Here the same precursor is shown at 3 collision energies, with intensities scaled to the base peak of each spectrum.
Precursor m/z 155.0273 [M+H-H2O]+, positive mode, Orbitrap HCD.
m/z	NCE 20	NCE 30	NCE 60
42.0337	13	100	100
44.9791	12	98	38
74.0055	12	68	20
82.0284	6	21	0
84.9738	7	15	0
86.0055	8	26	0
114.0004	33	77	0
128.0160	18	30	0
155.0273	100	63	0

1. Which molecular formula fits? C6H8N2O2S
2. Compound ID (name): 3-methyl-5-(methylamino)-1,2-thiazole-4-carboxylic acid
3. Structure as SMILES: CNc1snc(C)c1C(=O)O
